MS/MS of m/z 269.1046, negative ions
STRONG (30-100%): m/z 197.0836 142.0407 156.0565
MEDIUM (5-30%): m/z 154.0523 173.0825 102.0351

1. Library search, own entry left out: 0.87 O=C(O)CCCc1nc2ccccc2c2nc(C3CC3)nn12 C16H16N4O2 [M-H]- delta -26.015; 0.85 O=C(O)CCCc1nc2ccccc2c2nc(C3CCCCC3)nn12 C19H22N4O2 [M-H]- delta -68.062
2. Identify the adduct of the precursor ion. [M-H]-
3. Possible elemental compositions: C14H14N4O2 (+0.7 ppm), C14H22OS2 (+2.5 ppm), C13H18O6 (+5.7 ppm); 23 CHNOPSFCl formulas within 10 ppm
4. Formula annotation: C14H14N4O2
5. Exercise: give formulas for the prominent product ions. 197.0836 C11H9N4-
6. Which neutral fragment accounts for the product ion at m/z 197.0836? C3H4O2
7. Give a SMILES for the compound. Cc1nc2c3ccccc3nc(CCCC(=O)O)n2n1
8. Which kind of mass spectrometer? Bruker timsTOF Pro 2
9. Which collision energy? 40 eV
10. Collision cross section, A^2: 162.6
